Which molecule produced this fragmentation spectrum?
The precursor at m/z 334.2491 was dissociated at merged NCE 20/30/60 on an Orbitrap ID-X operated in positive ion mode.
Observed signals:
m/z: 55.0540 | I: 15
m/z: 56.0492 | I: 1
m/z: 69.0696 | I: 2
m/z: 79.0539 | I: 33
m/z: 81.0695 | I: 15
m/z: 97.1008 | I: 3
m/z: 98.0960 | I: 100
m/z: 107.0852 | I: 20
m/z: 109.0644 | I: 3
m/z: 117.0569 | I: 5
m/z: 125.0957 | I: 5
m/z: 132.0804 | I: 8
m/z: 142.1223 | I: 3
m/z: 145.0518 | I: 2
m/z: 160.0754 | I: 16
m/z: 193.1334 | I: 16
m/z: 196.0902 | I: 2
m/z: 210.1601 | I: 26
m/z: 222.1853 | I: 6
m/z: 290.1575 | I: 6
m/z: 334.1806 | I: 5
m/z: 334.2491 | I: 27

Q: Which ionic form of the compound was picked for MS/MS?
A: [M+H]+
Q: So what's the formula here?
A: C19H31N3O2
Q: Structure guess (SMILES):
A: o1nc(C(C)C)nc1C1(NC(=O)CCC2CCCC2)CCCCC1
